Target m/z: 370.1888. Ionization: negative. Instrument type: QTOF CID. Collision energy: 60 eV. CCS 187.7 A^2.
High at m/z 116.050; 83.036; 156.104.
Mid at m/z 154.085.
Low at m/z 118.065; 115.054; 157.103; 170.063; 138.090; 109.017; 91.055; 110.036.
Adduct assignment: [M-H]-. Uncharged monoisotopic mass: 371.1957. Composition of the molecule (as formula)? C19H25N5O3. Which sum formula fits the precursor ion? C19H24N5O3-. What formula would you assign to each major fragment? 156.104 C8H14NO2-; 118.065 C8H8N-; 116.050 C8H6N-; 115.054 C9H7-; 83.036 C2H3N4-. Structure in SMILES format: Cc1nnnn1C(Cc1ccccc1)C(=O)N1CCCC(CCC(=O)O)C1. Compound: 3-{1-[2-(5-methyl-1H-1,2,3,4-tetrazol-1-yl)-3-phenylpropanoyl]piperidin-3-yl}propanoic acid.
